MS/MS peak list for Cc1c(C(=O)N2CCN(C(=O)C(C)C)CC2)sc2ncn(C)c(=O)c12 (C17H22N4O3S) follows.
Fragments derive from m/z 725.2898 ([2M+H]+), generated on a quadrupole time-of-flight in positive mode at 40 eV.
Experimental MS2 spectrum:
207.0224 (100), 209.0179 (6), 208.0185 (6)
CCS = 272.2
